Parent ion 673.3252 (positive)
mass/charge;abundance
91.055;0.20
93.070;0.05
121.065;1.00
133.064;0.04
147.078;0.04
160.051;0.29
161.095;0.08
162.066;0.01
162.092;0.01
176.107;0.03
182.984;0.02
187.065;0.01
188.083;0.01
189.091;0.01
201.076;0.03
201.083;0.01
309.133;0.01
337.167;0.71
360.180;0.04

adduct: [2M+H]+
neutral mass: 336.1586
formula: C19H20N4O2
groups: amide, methoxy, benzene ring, pyridine, imidazole
smiles: COc1ccccc1CN(C(=O)c1cnc2c(c1)ncn2C)C1CC1
name: N-cyclopropyl-N-[(2-methoxyphenyl)methyl]-3-methyl-3H-imidazo[4,5-b]pyridine-6-carboxamide
instrument: Bruker timsTOF Pro 2
collision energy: 60 eV
ccs: 251.8
